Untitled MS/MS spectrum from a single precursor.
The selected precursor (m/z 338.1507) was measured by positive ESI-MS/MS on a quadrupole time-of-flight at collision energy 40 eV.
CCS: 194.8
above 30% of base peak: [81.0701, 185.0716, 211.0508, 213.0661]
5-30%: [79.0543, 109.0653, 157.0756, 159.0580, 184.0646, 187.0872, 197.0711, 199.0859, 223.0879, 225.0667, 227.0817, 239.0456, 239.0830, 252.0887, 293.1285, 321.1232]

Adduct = [M+H]+
Neutral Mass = 337.1426
Precursor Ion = C19H20N3O3+
Fragments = 213.0661 C12H9N2O2+, 211.0508 C12H7N2O2+, 187.0872 C11H11N2O+, 185.0716 C11H9N2O+, 81.0701 C6H9+
Formula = C19H19N3O3
Rdbe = 12
Groups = amide; benzene ring; pyridine
Smiles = c1c(Oc2ccc(NC(=O)C3CC3C3CC3)cn2)cccc1C(N)=O
